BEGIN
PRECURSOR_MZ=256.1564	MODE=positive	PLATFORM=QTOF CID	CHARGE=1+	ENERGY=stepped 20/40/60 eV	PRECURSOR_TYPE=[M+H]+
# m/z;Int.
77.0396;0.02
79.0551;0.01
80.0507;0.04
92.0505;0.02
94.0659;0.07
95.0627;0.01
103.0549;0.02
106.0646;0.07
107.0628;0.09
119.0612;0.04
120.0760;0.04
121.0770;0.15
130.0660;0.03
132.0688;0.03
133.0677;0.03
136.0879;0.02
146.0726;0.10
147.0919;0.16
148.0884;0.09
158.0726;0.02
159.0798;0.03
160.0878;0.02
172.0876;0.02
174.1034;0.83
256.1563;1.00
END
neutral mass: 255.1484
formula: C14H17N5
fragments: 174.1034 C10H12N3+, 148.0884 C8H10N3+, 147.0919 C9H11N2+, 146.0726 C8H8N3+, 121.0770 C7H9N2+, 107.0628 C6H7N2+, 106.0646 C7H8N+, 94.0659 C6H8N+
groups: pyrazole; pyrimidine
smiles: Cc1cnn(C2CN(c3ncnc4c3CCC4)C2)c1
